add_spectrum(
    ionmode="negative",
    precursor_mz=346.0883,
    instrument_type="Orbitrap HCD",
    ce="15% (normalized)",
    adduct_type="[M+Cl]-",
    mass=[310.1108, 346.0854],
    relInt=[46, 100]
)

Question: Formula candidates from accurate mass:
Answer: C15H21NO4S (-0.7 ppm), C10H22ClN5O2S (+2.0 ppm), C12H19F2NO6 (+2.7 ppm), C12H22FNO5S (-4.4 ppm); 17 CHNOPSFCl formulas within 5 ppm
Question: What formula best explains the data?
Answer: C15H21NO4S
Question: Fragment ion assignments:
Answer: 310.1108 C15H20NO4S-
Question: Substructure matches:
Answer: amide; sulfone; benzene ring
Question: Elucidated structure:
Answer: CC(C)c1ccc(OCC(=O)NC2CCS(=O)(=O)C2)cc1
